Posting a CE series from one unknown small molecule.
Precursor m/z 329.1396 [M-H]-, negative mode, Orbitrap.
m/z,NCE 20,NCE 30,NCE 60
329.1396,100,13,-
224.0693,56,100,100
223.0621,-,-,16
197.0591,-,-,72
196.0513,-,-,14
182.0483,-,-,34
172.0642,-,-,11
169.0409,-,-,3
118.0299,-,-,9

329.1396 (C20H17N4O-) is most intense at low collision energy but is overtaken by 224.0693 (C12H8N4O-) at high collision energy.
Q: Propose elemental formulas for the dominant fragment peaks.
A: 224.0693 C12H8N4O-, 223.0621 C12H7N4O-
Q: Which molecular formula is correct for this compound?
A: C20H18N4O
Q: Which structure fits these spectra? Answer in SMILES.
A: c1cc(-c2cc3c(NC(C)c4ccccc4)ncnc3[nH]2)ccc1O
